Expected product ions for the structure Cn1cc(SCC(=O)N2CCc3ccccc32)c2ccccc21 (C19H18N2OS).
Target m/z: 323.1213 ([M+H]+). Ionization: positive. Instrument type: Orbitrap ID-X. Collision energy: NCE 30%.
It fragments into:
strong (>30%): 202.0322 [C11H8NOS+] 174.0372 [C10H8NS+] 162.0372 [C9H8NS+] 120.0805 [C8H10N+]
medium (5-30%): 161.0835 [C10H11NO+] 254.0617 323.1184 105.0697 [C8H9+]
weak (<5%): 150.0372 [C8H8NS+] 118.0647 [C8H8N+] 219.0594 [C11H11N2OS+]
